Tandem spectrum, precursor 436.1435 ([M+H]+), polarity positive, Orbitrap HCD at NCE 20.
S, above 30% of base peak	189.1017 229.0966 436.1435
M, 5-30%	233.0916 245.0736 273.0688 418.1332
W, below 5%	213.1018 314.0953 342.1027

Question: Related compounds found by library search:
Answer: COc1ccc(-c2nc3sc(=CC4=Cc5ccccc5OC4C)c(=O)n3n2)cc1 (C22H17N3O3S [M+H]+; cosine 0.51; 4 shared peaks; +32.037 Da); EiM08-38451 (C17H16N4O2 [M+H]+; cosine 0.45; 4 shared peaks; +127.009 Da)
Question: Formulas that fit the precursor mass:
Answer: C13H25Cl2F2N7O3 (-0.4 ppm), C22H21N5O3S (-0.7 ppm), C11H26FN7O6S2 (-1.8 ppm), C15H24ClFN7O3P (+2.6 ppm); 102 CHNOPSFCl formulas within 5 ppm
Question: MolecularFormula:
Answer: C22H21N5O3S
Question: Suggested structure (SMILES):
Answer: C(Oc1ccccc1)c1nc(SCC(=O)c2c(C)n(C)n(-c3ccccc3)c2=O)n[nH]1
